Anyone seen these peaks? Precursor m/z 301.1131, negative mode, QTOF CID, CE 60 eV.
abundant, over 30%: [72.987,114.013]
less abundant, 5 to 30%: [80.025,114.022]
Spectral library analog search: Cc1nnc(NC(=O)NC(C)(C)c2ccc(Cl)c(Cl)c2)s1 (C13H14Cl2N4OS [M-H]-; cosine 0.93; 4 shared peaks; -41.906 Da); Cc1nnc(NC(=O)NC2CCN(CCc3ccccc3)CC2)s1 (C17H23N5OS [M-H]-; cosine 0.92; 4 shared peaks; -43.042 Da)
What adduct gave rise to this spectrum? [M-H]-
Candidate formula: C15H18N4OS
Peak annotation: 114.013 C3H4N3S-
How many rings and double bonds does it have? 9
Molecular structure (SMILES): Cc1nnc(NC(=O)NC(Cc2ccccc2)C2CC2)s1
